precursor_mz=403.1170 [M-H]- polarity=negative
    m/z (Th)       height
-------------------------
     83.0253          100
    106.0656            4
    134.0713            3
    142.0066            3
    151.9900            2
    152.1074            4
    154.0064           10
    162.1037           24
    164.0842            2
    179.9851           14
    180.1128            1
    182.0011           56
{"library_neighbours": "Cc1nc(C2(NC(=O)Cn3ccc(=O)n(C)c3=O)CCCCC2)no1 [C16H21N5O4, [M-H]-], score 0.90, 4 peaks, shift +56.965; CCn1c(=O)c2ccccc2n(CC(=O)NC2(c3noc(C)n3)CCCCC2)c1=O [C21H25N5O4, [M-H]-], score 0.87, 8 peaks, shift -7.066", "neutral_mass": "404.1251", "candidate_formulas": "C15H25ClF3N2O3P (-0.2 ppm), C19H21ClN4O4 (-2.1 ppm), C18H24ClF2N2O2P (+2.7 ppm), C14H27Cl2FN4O2S (+6.7 ppm); 186 CHNOPSFCl formulas within 10 ppm", "formula": "C19H21ClN4O4", "precursor_ion": "C19H20ClN4O4-", "fragments": "182.0011 C8H5ClNO2-, 179.9851 C8H3ClNO2-, 162.1037 C9H12N3-, 154.0064 C7H5ClNO-, 106.0656 C7H8N-, 83.0253 C3H3N2O-", "groups": "amide; lactam; benzene ring; aryl chloride", "smiles": "Cc1nc(C2(NC(=O)CN3C(=O)COc4ccc(Cl)cc43)CCCCC2)no1", "instrument": "Bruker timsTOF Pro 2", "collision_energy": "40 eV", "ccs": "189.2"}
